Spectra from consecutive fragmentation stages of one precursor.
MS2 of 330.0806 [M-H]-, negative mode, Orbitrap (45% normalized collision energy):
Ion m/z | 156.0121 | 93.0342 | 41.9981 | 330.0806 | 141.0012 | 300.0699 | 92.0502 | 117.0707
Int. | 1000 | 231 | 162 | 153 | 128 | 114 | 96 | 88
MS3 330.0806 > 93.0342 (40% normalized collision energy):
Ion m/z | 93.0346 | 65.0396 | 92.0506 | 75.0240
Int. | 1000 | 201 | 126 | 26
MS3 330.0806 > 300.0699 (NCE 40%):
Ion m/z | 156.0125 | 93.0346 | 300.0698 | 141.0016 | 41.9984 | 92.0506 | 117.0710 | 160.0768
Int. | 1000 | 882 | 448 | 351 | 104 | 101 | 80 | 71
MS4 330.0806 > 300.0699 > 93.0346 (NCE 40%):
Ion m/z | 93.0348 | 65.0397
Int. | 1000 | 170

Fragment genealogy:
C17H16NO4S- -(CH2O)-> C16H14NO3S-
What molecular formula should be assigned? C17H17NO4S. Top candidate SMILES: C(C(=O)NS(=O)(=O)c1ccccc1)C1OCCc2ccccc21.
